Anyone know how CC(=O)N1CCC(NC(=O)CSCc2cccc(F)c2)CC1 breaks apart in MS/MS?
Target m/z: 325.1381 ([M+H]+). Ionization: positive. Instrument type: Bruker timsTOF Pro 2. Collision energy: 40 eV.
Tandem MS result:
strong (>30%): 84.0808 109.0452
medium (5-30%): 126.0917
weak (<5%): 82.0651 83.0292 143.1185 155.0332
